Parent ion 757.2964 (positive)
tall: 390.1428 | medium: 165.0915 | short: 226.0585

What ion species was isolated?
[2M+Na]+
What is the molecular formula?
C20H21N3O4
In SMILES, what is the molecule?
COc1ccc(C(C)NC(=O)c2ccc(-c3noc(C)n3)cc2)c(OC)c1
MS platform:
Bruker timsTOF Pro 2
Collision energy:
20/40/60 eV combined
CCS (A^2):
281.6
